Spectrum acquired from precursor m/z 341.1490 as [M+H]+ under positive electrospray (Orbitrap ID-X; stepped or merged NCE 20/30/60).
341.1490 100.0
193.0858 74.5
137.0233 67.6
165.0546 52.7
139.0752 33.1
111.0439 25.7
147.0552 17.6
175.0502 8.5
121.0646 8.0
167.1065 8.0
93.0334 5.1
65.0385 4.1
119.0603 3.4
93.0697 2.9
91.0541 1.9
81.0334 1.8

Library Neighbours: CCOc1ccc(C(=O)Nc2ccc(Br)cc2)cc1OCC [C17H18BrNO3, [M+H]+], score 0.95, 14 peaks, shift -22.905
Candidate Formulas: C17H22F2N2OS (-1.1 ppm), C13H21N6O3P (+1.3 ppm), C19H20N2O4 (-1.7 ppm), C14H23F3N2O2S (-4.4 ppm); 30 CHNOPSFCl formulas within 5 ppm
Formula: C19H20N2O4
Smiles: C(=O)(Nc1ccc2c(c1)CC(=O)N2)c1ccc(OCC)c(OCC)c1
